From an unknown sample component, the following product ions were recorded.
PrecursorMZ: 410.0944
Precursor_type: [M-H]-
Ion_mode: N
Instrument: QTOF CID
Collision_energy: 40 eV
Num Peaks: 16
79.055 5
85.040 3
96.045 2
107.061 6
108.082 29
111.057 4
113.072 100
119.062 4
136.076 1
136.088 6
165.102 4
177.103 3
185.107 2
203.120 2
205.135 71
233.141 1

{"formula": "C16H21N5O4S2", "groups": "amide, sulfonamide, pyrrolidine, thiazole, alkyne", "smiles": "C#CCCC1(CCNC(=O)C2CCCN2S(=O)(=O)c2sc(=O)[nH]c2C)N=N1"}
